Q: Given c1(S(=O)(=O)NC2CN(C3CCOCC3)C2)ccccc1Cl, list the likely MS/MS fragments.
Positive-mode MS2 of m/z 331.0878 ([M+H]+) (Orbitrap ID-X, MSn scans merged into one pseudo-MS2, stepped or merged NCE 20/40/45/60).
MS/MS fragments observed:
42.0338 7
55.0540 9
56.0492 8
57.0696 7
67.0539 13
70.0648 44
75.0228 14
96.0806 18
114.0910 11
139.0057 11
174.9615 8
331.0875 100
